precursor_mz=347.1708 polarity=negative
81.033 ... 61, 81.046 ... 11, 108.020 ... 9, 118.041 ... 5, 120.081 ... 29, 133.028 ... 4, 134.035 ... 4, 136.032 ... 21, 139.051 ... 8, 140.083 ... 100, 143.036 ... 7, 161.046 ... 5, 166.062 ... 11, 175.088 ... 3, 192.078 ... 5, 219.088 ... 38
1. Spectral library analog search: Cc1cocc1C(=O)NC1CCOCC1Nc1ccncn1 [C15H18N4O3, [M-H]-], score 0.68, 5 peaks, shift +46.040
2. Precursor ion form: [M-H]-
3. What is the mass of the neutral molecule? 348.1773
4. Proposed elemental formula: C15H23F3N4O2
5. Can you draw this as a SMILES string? COCCn1cc(NC(=O)N(CCC(F)(F)F)C2CCCC2)cn1
6. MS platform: Bruker timsTOF Pro 2
7. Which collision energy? 40 eV
8. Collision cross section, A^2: 186.9
